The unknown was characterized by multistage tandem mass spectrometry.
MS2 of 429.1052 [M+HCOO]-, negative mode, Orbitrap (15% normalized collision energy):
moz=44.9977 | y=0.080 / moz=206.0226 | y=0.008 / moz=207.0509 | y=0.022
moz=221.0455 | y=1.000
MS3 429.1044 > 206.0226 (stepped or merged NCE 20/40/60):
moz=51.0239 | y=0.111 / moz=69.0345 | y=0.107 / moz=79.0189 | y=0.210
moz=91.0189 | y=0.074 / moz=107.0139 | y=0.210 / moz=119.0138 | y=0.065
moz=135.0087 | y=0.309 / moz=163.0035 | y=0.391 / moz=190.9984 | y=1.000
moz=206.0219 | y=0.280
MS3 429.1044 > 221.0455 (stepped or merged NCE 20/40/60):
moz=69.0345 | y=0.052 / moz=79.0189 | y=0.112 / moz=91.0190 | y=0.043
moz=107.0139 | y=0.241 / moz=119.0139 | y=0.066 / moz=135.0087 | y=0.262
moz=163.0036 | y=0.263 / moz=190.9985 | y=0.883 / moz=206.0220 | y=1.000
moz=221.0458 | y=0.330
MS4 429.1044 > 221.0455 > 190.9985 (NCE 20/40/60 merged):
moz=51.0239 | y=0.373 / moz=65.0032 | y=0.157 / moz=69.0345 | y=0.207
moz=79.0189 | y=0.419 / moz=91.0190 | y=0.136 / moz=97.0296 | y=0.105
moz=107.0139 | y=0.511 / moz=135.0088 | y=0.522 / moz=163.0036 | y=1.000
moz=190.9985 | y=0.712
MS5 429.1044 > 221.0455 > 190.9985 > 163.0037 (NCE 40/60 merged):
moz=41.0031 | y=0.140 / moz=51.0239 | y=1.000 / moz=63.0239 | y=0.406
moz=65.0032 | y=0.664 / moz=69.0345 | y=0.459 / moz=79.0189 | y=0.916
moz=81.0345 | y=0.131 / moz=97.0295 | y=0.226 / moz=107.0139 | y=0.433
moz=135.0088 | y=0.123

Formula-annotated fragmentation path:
C18H21O12- -(C8H15O7)-> C10H6O5-
C18H21O12- -(C7H12O7)-> C11H9O5- -(C2H6)-> C9H3O5- -(CO)-> C8H3O4-
Which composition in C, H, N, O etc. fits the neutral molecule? C17H20O10
From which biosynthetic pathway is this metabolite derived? Shikimates and Phenylpropanoids > Coumarins > Simple coumarins
Connectivity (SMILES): COc1cc2ccc(=O)oc2c(OC)c1OC1OC(CO)C(O)C(O)C1O
Record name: Calycanthoside
